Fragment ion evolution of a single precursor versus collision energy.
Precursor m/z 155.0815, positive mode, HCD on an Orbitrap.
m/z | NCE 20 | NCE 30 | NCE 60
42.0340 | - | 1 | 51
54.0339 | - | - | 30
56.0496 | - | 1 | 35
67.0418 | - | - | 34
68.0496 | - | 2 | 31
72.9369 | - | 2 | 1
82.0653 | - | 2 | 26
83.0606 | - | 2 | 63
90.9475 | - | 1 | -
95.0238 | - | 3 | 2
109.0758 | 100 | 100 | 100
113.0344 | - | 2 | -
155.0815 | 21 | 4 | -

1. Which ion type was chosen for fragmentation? [M+H]+
2. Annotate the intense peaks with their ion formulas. 109.0758 C6H9N2+, 83.0606 C4H7N2+
3. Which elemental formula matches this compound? C7H10N2O2
4. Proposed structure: Cc1cnn(C(C)C(=O)O)c1
